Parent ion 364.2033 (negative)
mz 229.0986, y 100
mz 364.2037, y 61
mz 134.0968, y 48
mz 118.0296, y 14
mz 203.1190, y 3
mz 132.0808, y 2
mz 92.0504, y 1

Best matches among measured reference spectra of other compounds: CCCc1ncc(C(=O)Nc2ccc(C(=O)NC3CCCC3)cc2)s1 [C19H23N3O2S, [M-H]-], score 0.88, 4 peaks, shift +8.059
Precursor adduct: [M-H]-
What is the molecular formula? C22H27N3O2
What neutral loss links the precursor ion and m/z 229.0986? C9H13N
Key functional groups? amide, benzene ring, pyridine
Identify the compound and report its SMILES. CCCC(C(=O)Nc1ccc(C(=O)NC2CCCC2)cc1)c1ccccn1
Which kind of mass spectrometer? Bruker timsTOF Pro 2
Energy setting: stepped 20/40/60 eV
Collision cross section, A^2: 208.3
